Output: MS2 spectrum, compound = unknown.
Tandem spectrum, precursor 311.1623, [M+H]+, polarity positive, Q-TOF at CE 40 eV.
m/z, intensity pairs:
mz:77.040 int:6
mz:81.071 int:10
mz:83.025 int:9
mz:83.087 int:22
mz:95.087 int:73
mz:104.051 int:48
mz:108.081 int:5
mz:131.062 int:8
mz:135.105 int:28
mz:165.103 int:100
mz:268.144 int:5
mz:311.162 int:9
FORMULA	C16H18N6O
SMILES	c1ccc(-c2nnn(Cc3noc(C4CCCCC4)n3)n2)cc1
NAME	2-[(5-cyclohexyl-1,2,4-oxadiazol-3-yl)methyl]-5-phenyl-2H-1,2,3,4-tetrazole
